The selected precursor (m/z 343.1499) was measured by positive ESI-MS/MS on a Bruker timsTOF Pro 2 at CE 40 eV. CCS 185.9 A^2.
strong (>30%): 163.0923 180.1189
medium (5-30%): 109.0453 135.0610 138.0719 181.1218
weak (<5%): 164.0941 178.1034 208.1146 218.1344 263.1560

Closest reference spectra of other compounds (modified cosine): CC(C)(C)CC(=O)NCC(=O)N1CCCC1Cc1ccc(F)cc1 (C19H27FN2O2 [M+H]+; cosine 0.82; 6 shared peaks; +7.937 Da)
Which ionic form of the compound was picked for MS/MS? [M+H]+
Elemental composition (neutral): C16H23FN2O3S
Identify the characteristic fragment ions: 109.0453 = fluorobenzyl
Annotated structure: CC1CC(c2ccc(F)cc2)CN1C(=O)C(N)CCS(C)(=O)=O
